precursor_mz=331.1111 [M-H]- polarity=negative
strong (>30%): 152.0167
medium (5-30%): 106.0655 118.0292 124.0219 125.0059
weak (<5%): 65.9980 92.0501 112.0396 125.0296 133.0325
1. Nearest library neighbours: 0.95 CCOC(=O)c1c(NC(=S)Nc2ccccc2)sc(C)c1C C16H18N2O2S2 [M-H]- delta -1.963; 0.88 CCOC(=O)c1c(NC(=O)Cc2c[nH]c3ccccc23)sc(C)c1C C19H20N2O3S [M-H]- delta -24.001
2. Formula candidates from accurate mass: C19H21ClO3 (+1.4 ppm), C9H19ClF2N6O3 (+2.6 ppm), C17H20N2O3S (-3.3 ppm), C8H22FN6O3PS (-3.6 ppm); 37 CHNOPSFCl formulas within 5 ppm
3. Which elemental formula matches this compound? C17H20N2O3S
4. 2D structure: CCOC(=O)c1c(NC(=O)Nc2ccccc2C)sc(C)c1C
5. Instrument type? Orbitrap ID-X
6. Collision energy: NCE 60
